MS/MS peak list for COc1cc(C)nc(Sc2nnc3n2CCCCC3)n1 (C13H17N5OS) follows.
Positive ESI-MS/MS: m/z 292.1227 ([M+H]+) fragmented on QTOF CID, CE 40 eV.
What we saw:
123.0564 73 C6H7N2O+
177.1142 31
178.0858 15
201.1147 39
219.1250 15
233.1408 100
260.0977 44 C12H14N5S+
292.1241 52 C13H18N5OS+
CCS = 165.5
